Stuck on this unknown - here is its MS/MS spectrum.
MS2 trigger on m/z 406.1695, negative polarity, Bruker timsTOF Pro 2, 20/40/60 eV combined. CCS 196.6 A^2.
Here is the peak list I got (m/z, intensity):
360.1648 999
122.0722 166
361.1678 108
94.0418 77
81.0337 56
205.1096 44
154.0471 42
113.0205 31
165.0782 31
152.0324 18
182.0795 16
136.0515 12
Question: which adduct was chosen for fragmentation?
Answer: [M+HCOO]-
Question: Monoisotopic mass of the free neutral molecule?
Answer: 361.1714
Question: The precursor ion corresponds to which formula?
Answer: C19H22F2N5O3-
Question: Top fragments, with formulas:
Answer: 360.1648 C18H20F2N5O-, 122.0722 C6H8N3-, 81.0337 C5H5O-
Question: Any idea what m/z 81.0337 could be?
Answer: C5H5O-
Question: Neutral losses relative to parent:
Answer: CH2O2 (formic acid from the adduct) to 360.1648
Question: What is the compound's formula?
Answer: C18H21F2N5O
Question: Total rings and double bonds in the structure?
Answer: 10
Question: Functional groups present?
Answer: amide; tertiary amine; benzene ring; aryl fluoride
Question: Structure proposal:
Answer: O=C(NCC1CN(Cc2ccc(F)c(F)c2)C1)C1CCc2nncn2C1
